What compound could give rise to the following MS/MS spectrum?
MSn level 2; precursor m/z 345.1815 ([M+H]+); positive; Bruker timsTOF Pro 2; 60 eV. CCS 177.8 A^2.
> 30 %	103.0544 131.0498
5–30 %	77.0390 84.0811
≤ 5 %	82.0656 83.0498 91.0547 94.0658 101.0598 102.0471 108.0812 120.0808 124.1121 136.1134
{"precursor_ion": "C19H25N2O4+", "formula": "C19H24N2O4", "rdbe": "9", "smiles": "CC1(C)CN(C(=O)NCc2coc3ccccc23)CC2(CCOC2)O1"}
